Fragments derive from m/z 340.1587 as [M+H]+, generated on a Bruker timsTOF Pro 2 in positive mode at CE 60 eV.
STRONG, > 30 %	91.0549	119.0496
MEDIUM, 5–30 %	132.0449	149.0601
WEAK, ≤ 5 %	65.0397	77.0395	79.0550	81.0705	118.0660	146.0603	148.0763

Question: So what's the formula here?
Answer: C17H25NO4S
Question: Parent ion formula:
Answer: C17H26NO4S+
Question: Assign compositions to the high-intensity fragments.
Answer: 149.0601 C9H9O2+; 146.0603 C9H8NO+; 132.0449 C8H6NO+; 119.0496 C8H7O+; 91.0549 C7H7+
Question: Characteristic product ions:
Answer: 91.0549 = benzyl/tropylium
Question: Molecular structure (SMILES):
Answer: COC(=O)c1ccccc1CN(C)C1CCCCC1S(C)(=O)=O
